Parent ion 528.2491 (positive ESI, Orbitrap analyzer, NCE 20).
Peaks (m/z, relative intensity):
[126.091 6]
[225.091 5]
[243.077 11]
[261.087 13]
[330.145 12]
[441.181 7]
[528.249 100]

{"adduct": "[M+H]+", "formula": "C31H33N3O5", "smiles": "Cc1cc(C(O)=C2C(=O)C(=O)N(CCCN3CCOCC3)C2c2ccncc2)ccc1OCc1ccccc1"}
